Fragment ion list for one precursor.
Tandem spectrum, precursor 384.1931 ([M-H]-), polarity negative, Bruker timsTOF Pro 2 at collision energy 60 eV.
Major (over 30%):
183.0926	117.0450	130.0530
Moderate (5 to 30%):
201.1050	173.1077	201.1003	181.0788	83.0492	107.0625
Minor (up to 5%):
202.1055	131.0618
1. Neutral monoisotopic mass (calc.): 385.2002
2. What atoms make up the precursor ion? C21H26N3O4-
3. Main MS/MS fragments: 201.1050 C12H13N2O-; 183.0926 C12H11N2-; 181.0788 C12H9N2-; 131.0618 C8H7N2-; 117.0450 C7H5N2-; 107.0625 C6H7N2-; 83.0492 C5H7O-
4. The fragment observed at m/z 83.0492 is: C5H7O-
5. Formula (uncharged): C21H27N3O4
6. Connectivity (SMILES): O=C(CN1CCOC2(CCOC2)C1)N1c2ccccc2NC(=O)C12CCCC2
